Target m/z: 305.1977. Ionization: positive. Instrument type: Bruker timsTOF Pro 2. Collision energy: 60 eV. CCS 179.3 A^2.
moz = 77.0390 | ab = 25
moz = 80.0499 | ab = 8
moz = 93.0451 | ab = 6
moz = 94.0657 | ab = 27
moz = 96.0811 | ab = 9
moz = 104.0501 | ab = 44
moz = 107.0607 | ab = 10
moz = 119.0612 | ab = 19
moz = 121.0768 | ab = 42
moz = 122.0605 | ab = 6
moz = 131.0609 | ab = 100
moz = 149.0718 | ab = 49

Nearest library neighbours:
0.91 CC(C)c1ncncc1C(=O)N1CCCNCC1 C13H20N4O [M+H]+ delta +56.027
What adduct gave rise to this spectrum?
[M+H]+
Which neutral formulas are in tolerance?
C16H24N4O2 (+1.6 ppm), C13H25FN4O3 (-2.1 ppm), C11H24F4N4O (+5.9 ppm); 12 CHNOPSFCl formulas within 10 ppm
Identify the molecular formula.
C16H24N4O2
Give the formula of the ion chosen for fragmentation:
C16H25N4O2+
Peak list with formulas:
149.0718 C8H9N2O+; 131.0609 C8H7N2+; 104.0501 C7H6N+
Proposed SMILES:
CC(C)c1ncncc1C(=O)N1CCOC2CCN(C)CC21
